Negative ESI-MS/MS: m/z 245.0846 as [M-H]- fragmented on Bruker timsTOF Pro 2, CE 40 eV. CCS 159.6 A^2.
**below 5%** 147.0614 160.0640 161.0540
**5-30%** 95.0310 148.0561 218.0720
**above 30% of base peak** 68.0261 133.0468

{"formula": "C12H11FN4O", "groups": "amide; benzene ring; aryl fluoride", "smiles": "O=C(NC1CCc2cc(F)ccc21)c1c[nH]nn1", "name": "N-(5-fluoro-2,3-dihydro-1H-inden-1-yl)-1H-1,2,3-triazole-4-carboxamide"}
